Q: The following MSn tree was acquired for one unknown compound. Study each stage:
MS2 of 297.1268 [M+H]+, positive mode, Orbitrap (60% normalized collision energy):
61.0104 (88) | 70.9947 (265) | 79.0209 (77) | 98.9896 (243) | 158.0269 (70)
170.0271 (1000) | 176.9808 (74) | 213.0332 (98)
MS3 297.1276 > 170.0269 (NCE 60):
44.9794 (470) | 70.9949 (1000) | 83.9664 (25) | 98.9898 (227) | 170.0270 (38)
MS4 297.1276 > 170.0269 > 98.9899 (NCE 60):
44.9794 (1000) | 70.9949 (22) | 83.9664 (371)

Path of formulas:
C14H21N2O3S+ -(C7H13NO)-> C7H8NO2S+
1. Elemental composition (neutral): C14H20N2O3S
2. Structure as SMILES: COC(=O)c1nc(CCNC(=O)C(C)C2CC2)sc1C
